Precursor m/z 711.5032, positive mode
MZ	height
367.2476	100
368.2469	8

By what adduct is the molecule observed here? [2M+Na]+
Give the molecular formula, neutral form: C20H32N4O
Any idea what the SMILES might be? Cc1cccc(C)c1NCC(=O)N1CCN(C2CCCN(C)C2)CC1
Instrument: Bruker timsTOF Pro 2
Collision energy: 40 eV
CCS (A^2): 287.9
